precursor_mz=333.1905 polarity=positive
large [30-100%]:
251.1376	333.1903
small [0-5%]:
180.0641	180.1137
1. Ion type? [M+H]+
2. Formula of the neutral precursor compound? C15H23F3N4O
3. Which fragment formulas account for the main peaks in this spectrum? 251.1376 C11H18F3N2O+, 180.0641 C7H9F3NO+
4. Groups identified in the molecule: urea; imidazole; trifluoromethyl
5. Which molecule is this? 3-methyl-N-[2-methyl-3-(2-methyl-1H-imidazol-1-yl)propyl]-3-(2,2,2-trifluoroethyl)azetidine-1-carboxamide
6. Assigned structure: Cc1nccn1CC(C)CNC(=O)N1CC(C)(CC(F)(F)F)C1
7. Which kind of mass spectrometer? Bruker timsTOF Pro 2
8. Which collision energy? 20 eV
9. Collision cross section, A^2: 176.3
